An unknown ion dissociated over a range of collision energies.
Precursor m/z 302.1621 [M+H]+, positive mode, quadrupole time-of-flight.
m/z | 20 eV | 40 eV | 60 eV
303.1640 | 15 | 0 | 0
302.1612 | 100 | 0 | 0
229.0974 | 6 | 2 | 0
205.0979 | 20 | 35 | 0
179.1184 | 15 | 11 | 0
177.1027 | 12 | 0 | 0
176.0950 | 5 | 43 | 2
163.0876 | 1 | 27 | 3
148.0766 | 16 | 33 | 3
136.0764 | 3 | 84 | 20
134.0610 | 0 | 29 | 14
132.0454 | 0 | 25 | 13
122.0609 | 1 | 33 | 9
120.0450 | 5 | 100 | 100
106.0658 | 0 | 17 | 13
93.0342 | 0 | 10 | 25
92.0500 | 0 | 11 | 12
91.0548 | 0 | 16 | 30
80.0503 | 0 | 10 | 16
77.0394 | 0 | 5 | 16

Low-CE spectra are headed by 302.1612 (C15H20N5O2+); high-CE spectra are headed by 120.0450 (C7H6NO+).
1. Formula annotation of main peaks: 205.0979 C11H13N2O2+; 179.1184 C10H15N2O+; 177.1027 C10H13N2O+; 176.0950 C8H10N5+; 163.0876 C9H11N2O+; 148.0766 C9H10NO+; 136.0764 C8H10NO+; 134.0610 C8H8NO+
2. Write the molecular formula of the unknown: C15H19N5O2
3. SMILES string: CCn1nncc1C(=O)N1CCN(c2ccccc2O)CC1
